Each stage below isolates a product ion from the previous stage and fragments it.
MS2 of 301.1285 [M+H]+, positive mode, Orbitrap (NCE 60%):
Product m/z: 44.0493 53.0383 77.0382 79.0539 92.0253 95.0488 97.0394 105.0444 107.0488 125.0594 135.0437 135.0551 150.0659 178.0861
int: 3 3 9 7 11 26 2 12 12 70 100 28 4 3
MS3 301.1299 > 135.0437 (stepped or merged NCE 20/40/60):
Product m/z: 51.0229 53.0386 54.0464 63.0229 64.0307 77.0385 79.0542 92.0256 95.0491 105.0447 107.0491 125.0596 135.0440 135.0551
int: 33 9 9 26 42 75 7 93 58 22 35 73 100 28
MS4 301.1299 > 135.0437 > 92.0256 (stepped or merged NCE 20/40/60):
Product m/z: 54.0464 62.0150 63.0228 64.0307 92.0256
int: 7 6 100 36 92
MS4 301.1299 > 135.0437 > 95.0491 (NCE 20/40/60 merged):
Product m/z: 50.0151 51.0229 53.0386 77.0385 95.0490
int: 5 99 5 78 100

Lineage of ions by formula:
C15H17N4O3+ -(C7H10N4O)-> C8H7O2+ -(C2H3O)-> C6H4O+
C15H17N4O3+ -(C7H10N4O)-> C8H7O2+ -(C2O)-> C6H7O+
1. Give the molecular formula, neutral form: C15H16N4O3
2. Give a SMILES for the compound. COc1cccc(C(=O)NCCNC(=O)c2cnccn2)c1
